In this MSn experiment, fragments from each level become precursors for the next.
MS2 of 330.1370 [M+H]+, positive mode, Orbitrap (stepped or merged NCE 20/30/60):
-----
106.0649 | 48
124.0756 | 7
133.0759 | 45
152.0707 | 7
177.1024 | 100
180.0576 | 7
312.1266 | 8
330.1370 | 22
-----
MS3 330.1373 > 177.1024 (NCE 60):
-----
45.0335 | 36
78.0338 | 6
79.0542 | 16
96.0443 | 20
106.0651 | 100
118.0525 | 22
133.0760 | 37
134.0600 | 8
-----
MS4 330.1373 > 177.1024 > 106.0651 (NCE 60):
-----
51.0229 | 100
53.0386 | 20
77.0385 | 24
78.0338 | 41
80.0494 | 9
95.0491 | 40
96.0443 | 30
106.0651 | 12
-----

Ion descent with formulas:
C18H21ClN3O+ -(C8H8ClN)-> C10H13N2O+ -(C3H5NO)-> C7H8N+
- What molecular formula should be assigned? C18H20ClN3O
- Connectivity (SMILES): CCc1cccnc1C(=O)N1CCNCC1c1cccc(Cl)c1
